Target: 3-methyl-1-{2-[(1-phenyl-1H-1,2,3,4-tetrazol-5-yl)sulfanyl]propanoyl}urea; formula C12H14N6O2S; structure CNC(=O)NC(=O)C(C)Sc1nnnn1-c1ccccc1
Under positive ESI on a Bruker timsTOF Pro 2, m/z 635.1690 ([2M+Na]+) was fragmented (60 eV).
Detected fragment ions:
         m/z    Intensity   Annotation
======================================
     96.0283            7
     97.0373          100   C2H6N2NaO+
    151.0481            9  C5H8N2NaO2+
    184.0276           29    C5H6N5OS+
Collision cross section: 242.8
